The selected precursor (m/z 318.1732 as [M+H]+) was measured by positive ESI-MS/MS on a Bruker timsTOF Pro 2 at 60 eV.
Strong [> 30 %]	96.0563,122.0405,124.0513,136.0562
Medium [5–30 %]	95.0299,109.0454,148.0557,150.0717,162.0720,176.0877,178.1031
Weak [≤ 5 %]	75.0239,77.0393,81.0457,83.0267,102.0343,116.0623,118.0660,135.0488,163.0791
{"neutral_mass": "317.1652", "precursor_ion": "C16H21FN5O+", "diagnostic_ions": "109.0454 = fluorobenzyl", "formula": "C16H20FN5O", "smiles": "Cn1ccc(NC(=O)NC2CCCN(c3ccccc3F)C2)n1"}
